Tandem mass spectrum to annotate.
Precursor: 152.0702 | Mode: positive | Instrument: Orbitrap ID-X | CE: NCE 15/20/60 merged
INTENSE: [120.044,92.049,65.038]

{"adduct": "[M+H]+", "neutral_losses": "CH4O (methanol) to 120.044", "formula": "C8H9NO2", "smiles": "COC(=O)c1ccccc1N", "name": "Methyl anthranilate"}
